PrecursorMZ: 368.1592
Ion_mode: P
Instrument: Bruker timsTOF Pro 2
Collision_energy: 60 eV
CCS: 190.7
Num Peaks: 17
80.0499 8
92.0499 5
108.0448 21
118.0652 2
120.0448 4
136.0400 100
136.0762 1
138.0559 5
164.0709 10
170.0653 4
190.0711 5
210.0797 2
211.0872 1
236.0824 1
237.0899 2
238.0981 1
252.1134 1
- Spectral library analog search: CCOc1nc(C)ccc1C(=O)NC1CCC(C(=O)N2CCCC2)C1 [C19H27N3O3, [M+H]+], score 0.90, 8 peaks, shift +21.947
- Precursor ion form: [M+H]+
- Empirical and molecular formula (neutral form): C18H20F3N3O2
- Formula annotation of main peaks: 190.0711 C8H9F3N2+; 164.0709 C9H10NO2+; 138.0559 C7H8NO2+; 136.0400 C7H6NO2+; 120.0448 C7H6NO+; 108.0448 C6H6NO+; 92.0499 C6H6N+; 80.0499 C5H6N+
- Best-matching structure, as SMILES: CCOc1nc(C)ccc1C(=O)Nc1ccc(N(C)C)cc1C(F)(F)F
